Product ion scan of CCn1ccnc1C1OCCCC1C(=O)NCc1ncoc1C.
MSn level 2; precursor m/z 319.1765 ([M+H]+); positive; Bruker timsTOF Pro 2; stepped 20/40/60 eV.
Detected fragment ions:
>30%: 181.134 [C10H17N2O+] / 207.114 [C11H15N2O2+] / 319.177 [C16H23N4O3+]. 5-30%: 111.045 [C6H7O2+] / 121.077 [C7H9N2+] / 123.056 [C6H7N2O+] / 135.092 [C8H11N2+] / 163.124 [C10H15N2+].
Collision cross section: 171.3
